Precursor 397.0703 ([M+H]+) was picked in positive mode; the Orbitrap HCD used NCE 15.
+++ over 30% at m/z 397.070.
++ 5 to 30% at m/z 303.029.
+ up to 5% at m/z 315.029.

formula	C17H20N2O3S3
smiles	Cc1ccc(CNS(=O)(=O)c2cc(-c3nc(C(C)(C)C)cs3)cs2)o1
name	4-(4-tert-butyl-1,3-thiazol-2-yl)-N-[(5-methylfuran-2-yl)methyl]thiophene-2-sulfonamide
